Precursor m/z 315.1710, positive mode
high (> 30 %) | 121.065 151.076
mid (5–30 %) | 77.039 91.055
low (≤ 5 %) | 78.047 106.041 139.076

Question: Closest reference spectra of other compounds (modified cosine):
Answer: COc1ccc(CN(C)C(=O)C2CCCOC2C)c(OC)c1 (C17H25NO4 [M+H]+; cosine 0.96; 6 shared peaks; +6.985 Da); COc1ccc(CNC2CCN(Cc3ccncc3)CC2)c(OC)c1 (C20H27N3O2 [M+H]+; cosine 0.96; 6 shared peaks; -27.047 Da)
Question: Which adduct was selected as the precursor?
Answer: [M+H]+
Question: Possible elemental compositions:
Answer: C11H28ClN4O2P (-0.4 ppm), C18H22N2O3 (+2.2 ppm), C8H23FN8O2S (-3.7 ppm), C15H26ClF3O (+4.1 ppm); 36 CHNOPSFCl formulas within 10 ppm
Question: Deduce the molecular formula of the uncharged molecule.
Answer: C18H22N2O3
Question: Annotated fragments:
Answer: 151.076 C9H11O2+; 121.065 C8H9O+; 91.055 C7H7+
Question: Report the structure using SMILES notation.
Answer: COc1ccc(CNC(=O)NCCc2ccccc2)c(OC)c1
Question: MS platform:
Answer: Bruker timsTOF Pro 2
Question: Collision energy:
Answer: 20/40/60 eV combined
Question: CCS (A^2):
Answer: 256.5
